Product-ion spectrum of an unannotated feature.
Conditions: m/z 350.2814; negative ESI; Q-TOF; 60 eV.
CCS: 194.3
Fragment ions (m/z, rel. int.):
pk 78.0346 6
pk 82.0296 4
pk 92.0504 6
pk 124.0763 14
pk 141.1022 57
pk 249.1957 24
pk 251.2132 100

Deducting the [M-H]- adduct from the precursor gives 350.2814 + 1.0073 = 351.2887 Da.
Note: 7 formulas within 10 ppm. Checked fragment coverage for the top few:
C20H37N3O2 +0.3 ppm, 100%
C13H34FN9O +4.7 ppm, 86%
C16H33N9 +7.9 ppm, 98%
Candidates C20H37N3O2 and C16H33N9 share identical fragment coverage; final call C20H37N3O2 (+0.3 ppm, RDBE 4).
Main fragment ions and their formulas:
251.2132 C15H27N2O-, loss of C5H9NO
249.1957 C15H25N2O-, loss of C5H11NO
141.1022 C7H13N2O-, loss of C13H23NO
124.0763 C7H10NO-, loss of C13H26N2O
92.0504 C6H6N-, loss of C14H30N2O2
Structure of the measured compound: 3-[(cyclooctylcarbamoyl)methyl]-N-(2-methylpropyl)piperidine-1-carboxamide, C20H37N3O2, CC(C)CNC(=O)N1CCCC(CC(=O)NC2CCCCCCC2)C1.
